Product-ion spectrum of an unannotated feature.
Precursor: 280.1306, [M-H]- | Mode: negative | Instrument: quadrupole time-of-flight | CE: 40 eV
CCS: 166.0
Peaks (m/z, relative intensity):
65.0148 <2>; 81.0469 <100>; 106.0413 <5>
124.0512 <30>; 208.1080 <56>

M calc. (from [M-H]-): 280.1306 + 1.0073 = 281.1379 Da
My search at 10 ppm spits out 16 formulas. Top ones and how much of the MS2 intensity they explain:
C13H19N3O4 +1.1 ppm, 100%
C11H21F2N3OS +1.9 ppm, 98%
C11H16FN7O -7.7 ppm, 100%
C12H22F2NO2P +8.0 ppm, 100%
Tie-break: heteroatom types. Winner C13H19N3O4 (+1.1 ppm, RDBE 6); runner-up C11H16FN7O needs more element kinds.
Candidate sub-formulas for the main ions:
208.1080 C10H14N3O2-, loss of C3H4O2
124.0512 C5H6N3O-, loss of C8H12O3
106.0413 C5H4N3-, loss of C8H14O4
81.0469 C4H5N2-, loss of C9H13NO4
Putative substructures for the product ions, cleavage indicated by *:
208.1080 *N(CC1CCCO1)C(=O)c1c[nH]c(C)n1
124.0512 *N(*)C(=O)c1c[nH]c(C)n1
81.0469 *c1c[nH]c(C)n1
The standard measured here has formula C13H19N3O4 and structure Cc1nc(C(=O)N(CCC(=O)O)CC2CCCO2)c[nH]1.
